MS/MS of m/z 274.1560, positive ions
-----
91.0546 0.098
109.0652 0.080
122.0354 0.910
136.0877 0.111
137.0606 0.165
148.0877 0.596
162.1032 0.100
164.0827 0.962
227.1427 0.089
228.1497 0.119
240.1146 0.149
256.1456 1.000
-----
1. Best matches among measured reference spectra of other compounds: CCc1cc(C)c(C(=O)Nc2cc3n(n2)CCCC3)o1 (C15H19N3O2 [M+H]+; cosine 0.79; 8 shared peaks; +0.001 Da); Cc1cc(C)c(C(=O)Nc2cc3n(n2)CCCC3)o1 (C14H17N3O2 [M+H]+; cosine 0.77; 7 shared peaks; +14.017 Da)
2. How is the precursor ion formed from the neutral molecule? [M+H]+
3. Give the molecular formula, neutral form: C15H19N3O2
4. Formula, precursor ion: C15H20N3O2+
5. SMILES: CC(C)c1ccoc1C(=O)Nc1cc2n(n1)CCCC2
6. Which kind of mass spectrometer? Bruker timsTOF Pro 2
7. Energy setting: 40 eV
8. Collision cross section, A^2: 168.5
